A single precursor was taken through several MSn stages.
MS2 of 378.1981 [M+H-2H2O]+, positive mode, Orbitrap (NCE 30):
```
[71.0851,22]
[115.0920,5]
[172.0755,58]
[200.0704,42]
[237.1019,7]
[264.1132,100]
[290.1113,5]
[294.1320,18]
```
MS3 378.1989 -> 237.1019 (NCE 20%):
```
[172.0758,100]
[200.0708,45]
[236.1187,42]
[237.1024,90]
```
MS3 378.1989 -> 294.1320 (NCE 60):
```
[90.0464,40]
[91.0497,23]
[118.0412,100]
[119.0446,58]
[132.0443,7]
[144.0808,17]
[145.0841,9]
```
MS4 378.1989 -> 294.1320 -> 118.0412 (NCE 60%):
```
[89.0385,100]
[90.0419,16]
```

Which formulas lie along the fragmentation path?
C21H25BN3O3+ -(C6H12BNO2)-> C15H13N2O+
Question: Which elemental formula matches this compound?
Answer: C21H28BN3O5
Question: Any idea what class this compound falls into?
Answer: Organic acids and derivatives > Carboxylic acids and derivatives > Amino acids, peptides, and analogues
Question: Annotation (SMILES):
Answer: CC(C)CC(NC(=O)C(NC(=O)c1cccc(-c2ccccc2)n1)C(C)O)B(O)O
Question: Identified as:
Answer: Delanzomib
